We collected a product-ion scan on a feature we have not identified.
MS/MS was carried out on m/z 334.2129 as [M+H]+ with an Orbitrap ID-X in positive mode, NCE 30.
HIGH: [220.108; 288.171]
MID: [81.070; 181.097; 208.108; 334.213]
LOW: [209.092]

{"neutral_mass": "333.2052", "fragments": "288.171 C16H22N3O2+, 220.108 C11H14N3O2+, 208.108 C10H14N3O2+, 81.070 C6H9+", "neutral_losses": "C2H6O (ethanol) to 288.171", "formula": "C18H27N3O3", "smiles": "C(=O)(c1cc(N2CCOCC2)ccn1)N1CCC(C)(OCC)CC1"}
